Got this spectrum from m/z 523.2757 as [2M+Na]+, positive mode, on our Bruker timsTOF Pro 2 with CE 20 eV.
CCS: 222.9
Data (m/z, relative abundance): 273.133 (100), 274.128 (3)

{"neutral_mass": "250.1430", "formula": "C12H18N4O2", "fragments": "273.133 C12H18N4NaO2+"}
